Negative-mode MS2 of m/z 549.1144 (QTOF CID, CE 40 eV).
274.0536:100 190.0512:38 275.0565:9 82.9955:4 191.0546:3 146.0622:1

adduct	[2M-H]-
formula	C14H13NO3S
smiles	O=C(O)CCc1ccc(NC(=O)c2cccs2)cc1
